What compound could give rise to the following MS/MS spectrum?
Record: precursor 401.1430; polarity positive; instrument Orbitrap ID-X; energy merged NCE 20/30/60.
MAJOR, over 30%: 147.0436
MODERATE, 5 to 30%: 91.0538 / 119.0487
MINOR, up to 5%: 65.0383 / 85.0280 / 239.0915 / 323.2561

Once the [M+H]+ adduct is accounted for, M = 401.1430 - 1.0073 = 400.1357 Da.
82 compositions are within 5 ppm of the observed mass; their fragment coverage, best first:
C15H16N10O4 +0.3 ppm, 99%
C19H25FO6S +0.3 ppm, 99%
C15H24N6O3S2 +1.5 ppm, 99%
C12H17FN10O5 -2.5 ppm, 99%
C18H24O10 -3.1 ppm, 99%
Parsimony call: C18H24O10 (-3.1 ppm, RDBE 7) beats C15H16N10O4, which covers the fragments equally but needs more heteroatom kinds.
Sub-formulas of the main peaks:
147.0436 C9H7O2+, loss of C9H18O8; coumaroyl acylium
119.0487 C8H7O+, loss of C10H18O9
91.0538 C7H7+, loss of C11H18O10; benzyl/tropylium
Based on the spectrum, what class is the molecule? Lipids and lipid-like molecules / Glycerolipids
Spectrum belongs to Regaloside A (C18H24O10); structure given as O=C(C=Cc1ccc(O)cc1)OCC(O)COC1OC(CO)C(O)C(O)C1O.
